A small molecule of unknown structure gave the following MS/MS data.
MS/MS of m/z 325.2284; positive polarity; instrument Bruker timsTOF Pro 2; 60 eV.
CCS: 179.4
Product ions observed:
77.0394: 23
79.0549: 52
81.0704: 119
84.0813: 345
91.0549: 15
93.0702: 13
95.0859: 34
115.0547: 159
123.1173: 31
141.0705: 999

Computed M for [M+H]+: 325.2284 - 1.0073 = 324.2211
Exam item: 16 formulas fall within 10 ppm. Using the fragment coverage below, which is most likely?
C18H29FN2O2 -0.6 ppm, 35%
C21H28N2O +3.0 ppm, 100%
C16H28F4N2 +7.0 ppm, 30%
C18H32N2OS -7.4 ppm, 35%
C14H25FN8 +7.7 ppm, 44%
Chosen: C21H28N2O. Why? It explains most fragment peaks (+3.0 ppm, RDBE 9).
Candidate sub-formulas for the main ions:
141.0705 C11H9+, loss of C10H20N2O
123.1173 C9H15+, loss of C12H14N2O
95.0859 C7H11+, loss of C14H18N2O
84.0813 C5H10N+, loss of C16H19NO; tetrahydropyridinium (piperidine type)
81.0704 C6H9+, loss of C15H20N2O
79.0549 C6H7+, loss of C15H22N2O
Q: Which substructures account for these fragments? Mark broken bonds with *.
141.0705 *Cc1cccc2ccccc12
With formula C21H28N2O, the structure that explains the spectrum is CC1(C)CC(NC(=O)Cc2cccc3ccccc23)CC(C)(C)N1.
